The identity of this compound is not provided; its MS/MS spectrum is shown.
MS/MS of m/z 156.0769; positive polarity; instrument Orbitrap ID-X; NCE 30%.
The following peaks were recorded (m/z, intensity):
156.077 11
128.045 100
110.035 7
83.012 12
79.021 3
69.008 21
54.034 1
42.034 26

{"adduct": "[M+H]+", "formula": "C6H9N3O2", "smiles": "O=C(O)c1c(C)nnn1CC"}
